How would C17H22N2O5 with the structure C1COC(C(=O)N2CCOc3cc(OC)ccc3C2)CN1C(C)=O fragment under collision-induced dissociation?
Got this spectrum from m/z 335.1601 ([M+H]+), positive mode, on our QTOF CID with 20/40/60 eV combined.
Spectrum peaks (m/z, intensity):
86.061 | 0.64 = C4H8NO+; 114.055 | 0.33 = C5H8NO2+; 128.071 | 0.13 = C6H10NO2+; 137.060 | 0.04 = C8H9O2+; 157.097 | 0.02 = C7H13N2O2+
197.092 | 0.05 = C9H13N2O3+; 199.109 | 1.00 = C9H15N2O3+; 335.160 | 0.06 = C17H23N2O5+
Ion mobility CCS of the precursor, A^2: 175.0
